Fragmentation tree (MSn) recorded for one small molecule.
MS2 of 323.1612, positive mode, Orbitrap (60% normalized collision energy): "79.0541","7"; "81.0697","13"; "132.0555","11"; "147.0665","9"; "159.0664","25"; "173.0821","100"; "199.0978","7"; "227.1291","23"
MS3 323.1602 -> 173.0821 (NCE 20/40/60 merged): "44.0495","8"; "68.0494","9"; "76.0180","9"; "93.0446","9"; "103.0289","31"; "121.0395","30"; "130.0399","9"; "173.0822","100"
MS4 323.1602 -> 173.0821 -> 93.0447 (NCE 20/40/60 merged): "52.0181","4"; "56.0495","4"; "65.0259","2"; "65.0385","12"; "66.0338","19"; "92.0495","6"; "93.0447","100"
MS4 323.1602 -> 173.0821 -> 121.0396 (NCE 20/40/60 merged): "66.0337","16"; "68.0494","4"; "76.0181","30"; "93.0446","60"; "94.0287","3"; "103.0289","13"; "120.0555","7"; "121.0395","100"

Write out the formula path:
C17H19N6O+ -(C8H10N2O)-> C9H9N4+ -(C4H4N2)-> C5H5N2+
adduct: [M+H]+
formula: C17H18N6O
smiles: c1cnc(OCC2CCCN(c3ncnc4ncccc34)C2)nc1
